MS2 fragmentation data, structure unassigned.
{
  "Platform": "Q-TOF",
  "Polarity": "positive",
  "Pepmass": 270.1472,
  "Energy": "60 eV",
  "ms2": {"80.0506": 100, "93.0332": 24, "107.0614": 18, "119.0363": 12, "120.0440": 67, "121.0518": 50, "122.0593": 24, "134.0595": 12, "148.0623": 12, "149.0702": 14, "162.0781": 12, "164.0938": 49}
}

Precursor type [M+H]+; M(neutral) = 270.1472 - 1.0073 = 269.1399 Da.
My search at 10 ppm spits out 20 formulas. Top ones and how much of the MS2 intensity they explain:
C10H16FN7O -0.4 ppm, 100%
C12H20ClN5 -3.0 ppm, 91%
C13H15N7 +3.8 ppm, 100%
C10H19N7S -8.7 ppm, 100%
C12H19N3O4 +8.8 ppm, 100%
Equal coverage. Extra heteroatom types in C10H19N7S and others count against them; C13H15N7 stands (+3.8 ppm, RDBE 10).
How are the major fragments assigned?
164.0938 C7H10N5+, loss of C6H6N2
149.0702 C6H7N5+, loss of C7H9N2
134.0595 C6H6N4+, loss of C7H10N3
121.0518 C5H5N4+, loss of C8H11N3
120.0440 C5H4N4+, loss of C8H12N3
119.0363 C5H3N4+, loss of C8H13N3
107.0614 C6H7N2+, loss of C7H9N5
Fragment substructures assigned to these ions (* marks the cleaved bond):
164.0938 *n1cnc2c(N(C)C)ncnc21
134.0595 *Cn1cnc2c(*)ncnc21
121.0518 *c1ncnc2c1ncn2*
120.0440 *c1ncnc2c1ncn2*
We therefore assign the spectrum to Cc1ncc(Cn2cnc3c(N(C)C)ncnc32)cn1, a compound of formula C13H15N7.
